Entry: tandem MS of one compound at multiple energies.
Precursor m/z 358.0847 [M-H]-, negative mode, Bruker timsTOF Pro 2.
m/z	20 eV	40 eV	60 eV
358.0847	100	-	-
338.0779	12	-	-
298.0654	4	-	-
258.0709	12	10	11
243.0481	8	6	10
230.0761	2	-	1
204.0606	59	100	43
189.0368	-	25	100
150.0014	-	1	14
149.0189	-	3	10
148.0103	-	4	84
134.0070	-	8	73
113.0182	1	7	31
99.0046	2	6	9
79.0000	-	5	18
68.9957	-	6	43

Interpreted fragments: 338.0779 C15H14F2N3O2S-, 258.0709 C13H12N3OS-, 204.0606 C10H10N3S-, 150.0014 C7H4NOS-, 134.0070 C7H4NS-, 113.0182 C4H5N2S-, 79.0000 C2HF2O-, 68.9957 CF3-. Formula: C15H16F3N3O2S. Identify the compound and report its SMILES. CC(OCC(F)(F)F)C(=O)Nc1ccccc1Sc1nccn1C.
